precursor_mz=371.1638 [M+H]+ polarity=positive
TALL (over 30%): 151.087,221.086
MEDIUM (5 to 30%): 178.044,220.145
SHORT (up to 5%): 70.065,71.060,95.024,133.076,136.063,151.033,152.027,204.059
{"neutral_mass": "370.1576", "candidate_formulas": "C25H22O3 (-1.0 ppm), C18H22N6OS (-2.9 ppm), C12H27ClN6O3S (+3.1 ppm), C10H24ClFN10S (-3.6 ppm), C13H25F2N4O4P (-4.4 ppm); 45 CHNOPSFCl formulas within 5 ppm", "formula": "C18H22N6OS", "precursor_ion": "C18H23N6OS+", "smiles": "CC(C)(C)c1[nH]ncc1C(=O)N1CCN(c2ncnc3sccc23)CC1", "instrument": "Orbitrap ID-X", "collision_energy": "NCE 45%"}
